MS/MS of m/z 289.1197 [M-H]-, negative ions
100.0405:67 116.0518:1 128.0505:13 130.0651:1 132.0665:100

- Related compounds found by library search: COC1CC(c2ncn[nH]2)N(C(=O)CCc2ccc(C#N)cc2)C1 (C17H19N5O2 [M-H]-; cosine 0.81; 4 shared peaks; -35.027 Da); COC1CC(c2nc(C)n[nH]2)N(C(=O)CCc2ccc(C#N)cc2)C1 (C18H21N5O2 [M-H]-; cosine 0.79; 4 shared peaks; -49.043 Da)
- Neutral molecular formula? C15H18N2O4
- MS2 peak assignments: 132.0665 C5H10NO3-; 128.0505 C9H6N-; 100.0405 C4H6NO2-
- Assigned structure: COCCC(NC(=O)Cc1c[nH]c2ccccc12)C(=O)O
- What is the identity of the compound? 2-[2-(1H-indol-3-yl)acetamido]-4-methoxybutanoic acid
- MS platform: Bruker timsTOF Pro 2
- Energy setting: 40 eV
- Collision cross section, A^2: 176.1
